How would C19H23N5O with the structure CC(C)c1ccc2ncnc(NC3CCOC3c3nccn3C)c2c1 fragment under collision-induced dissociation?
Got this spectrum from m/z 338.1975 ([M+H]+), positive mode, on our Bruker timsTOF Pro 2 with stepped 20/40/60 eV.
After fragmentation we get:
151.087 100 C8H11N2O+
338.199 81 C19H24N5O+
109.040 25 C5H5N2O+
83.061 13 C4H7N2+
188.119 11 C11H14N3+
320.189 10 C19H22N5+
133.077 8 C8H9N2+
238.135 5 C15H16N3+
